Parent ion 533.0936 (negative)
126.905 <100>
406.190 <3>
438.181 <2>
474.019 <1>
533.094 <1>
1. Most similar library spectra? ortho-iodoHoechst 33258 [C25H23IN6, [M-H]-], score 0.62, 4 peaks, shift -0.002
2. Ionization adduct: [M-H]-
3. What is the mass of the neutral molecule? 534.1029
4. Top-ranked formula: C25H23IN6
5. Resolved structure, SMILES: CN1CCN(c2ccc3nc(-c4ccc5nc(-c6cccc(I)c6)[nH]c5c4)[nH]c3c2)CC1
6. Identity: meta-iodoHoechst 33258
7. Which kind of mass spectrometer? Orbitrap ID-X
8. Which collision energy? NCE 60
